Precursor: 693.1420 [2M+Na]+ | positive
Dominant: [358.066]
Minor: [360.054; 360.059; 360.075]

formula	C15H17N3O2S2
precursor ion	C30H34N6NaO4S4+
instrument	Bruker timsTOF Pro 2
collision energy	20 eV
ccs	239.4
